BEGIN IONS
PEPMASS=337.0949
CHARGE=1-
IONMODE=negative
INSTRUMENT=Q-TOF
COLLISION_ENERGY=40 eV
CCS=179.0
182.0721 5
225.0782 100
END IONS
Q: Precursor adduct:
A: [M-H]-
Q: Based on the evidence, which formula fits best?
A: C17H14N4O4
Q: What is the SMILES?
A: O=C(O)c1ccc(C(=O)Nc2cccc(-c3nc(C4CC4)n[nH]3)c2)o1
